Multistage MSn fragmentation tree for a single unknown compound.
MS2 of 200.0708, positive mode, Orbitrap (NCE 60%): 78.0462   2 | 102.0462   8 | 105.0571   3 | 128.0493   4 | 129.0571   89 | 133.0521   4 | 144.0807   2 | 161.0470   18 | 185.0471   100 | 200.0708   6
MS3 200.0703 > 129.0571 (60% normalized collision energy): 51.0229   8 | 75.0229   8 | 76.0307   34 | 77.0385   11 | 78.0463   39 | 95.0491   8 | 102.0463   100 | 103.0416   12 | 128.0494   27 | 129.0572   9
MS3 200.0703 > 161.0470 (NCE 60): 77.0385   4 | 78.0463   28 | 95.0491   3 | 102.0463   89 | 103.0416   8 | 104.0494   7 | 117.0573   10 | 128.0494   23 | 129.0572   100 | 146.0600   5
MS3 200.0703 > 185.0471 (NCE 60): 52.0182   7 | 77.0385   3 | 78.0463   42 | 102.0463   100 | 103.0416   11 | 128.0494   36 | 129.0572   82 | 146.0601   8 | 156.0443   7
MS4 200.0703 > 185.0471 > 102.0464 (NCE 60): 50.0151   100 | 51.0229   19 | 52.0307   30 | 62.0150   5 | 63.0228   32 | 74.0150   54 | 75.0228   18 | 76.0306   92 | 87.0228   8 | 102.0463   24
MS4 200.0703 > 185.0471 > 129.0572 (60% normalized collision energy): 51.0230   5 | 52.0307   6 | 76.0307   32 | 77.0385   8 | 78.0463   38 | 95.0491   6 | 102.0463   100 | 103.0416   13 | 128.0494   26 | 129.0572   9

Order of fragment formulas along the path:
C12H10NO2+ -(C3H3)-> C9H7NO2+
C12H10NO2+ -(CH3)-> C11H7NO2+ -(C2O2)-> C9H7N+
{"adduct": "[M+H]+", "formula": "C12H9NO2", "class": "Quinolines and derivatives / Furanoquinolines", "smiles": "COc1c2ccccc2nc2occc12", "name": "Dictamnine"}
